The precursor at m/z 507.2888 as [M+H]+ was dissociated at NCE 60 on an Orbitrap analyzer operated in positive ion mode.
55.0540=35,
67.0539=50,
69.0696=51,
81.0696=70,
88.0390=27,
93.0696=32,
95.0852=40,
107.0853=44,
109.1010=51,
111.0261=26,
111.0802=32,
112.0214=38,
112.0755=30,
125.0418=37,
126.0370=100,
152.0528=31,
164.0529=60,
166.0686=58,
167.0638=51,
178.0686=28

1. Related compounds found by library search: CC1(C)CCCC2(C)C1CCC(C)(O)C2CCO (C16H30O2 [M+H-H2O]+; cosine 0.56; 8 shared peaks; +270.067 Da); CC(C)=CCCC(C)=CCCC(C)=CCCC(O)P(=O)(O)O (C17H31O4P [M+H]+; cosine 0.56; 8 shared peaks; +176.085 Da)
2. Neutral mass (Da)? 506.2814
3. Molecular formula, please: C27H42N2O5S
4. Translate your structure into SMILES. CC(=Cc1csc(C)n1)C1CC2OC2(C)CCCC(C)C(O)C(C)C(=O)C(C)(C)C(O)CC(=O)N1
5. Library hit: Ixabepilone
